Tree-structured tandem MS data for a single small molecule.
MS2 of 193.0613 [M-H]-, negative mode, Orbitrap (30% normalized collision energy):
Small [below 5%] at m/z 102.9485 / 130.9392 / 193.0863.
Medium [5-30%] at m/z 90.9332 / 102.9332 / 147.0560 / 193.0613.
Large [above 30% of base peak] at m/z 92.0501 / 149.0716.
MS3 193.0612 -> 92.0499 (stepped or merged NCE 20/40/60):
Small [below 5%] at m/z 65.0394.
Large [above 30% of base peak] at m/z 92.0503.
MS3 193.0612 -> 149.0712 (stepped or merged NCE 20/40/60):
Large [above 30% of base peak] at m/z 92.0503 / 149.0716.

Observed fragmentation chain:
C9H9N2O3- -(C3H3NO3)-> C6H6N-
C9H9N2O3- -(CO2)-> C8H9N2O-
Formula	C9H10N2O3
Smiles	Nc1ccc(C(=O)NCC(=O)O)cc1
Name	4-Aminohippuric acid
